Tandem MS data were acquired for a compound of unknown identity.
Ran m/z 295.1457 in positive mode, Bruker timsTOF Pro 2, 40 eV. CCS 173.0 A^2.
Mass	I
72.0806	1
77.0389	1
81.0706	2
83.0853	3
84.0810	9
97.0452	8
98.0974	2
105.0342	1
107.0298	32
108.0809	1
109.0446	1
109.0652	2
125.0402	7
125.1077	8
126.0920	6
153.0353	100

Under [M+H]+, neutral M equals 295.1457 - 1.0073 = 294.1384 Da.
26 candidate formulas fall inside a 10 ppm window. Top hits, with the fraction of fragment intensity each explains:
C8H19FN8OS -0.8 ppm, 82%
C15H19FN2O3 +1.5 ppm, 100%
C11H18N8S +3.1 ppm, 78%
C10H22N4O4S +7.6 ppm, 95%
Best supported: C15H19FN2O3, mass error +1.5 ppm, RDBE 7.
Fragment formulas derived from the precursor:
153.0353 C8H6FO2+, loss of C7H14N2O
125.1077 C7H13N2+, loss of C8H7FO3
107.0298 C7H4F+, loss of C8H16N2O3
97.0452 C6H6F+, loss of C9H14N2O3
84.0810 C5H10N+, loss of C10H10FNO3; tetrahydropyridinium (piperidine type)
Assigned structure CC1(C)NC(=O)CCC1NC(=O)c1ccc(CO)c(F)c1; molecular formula C15H19FN2O3.
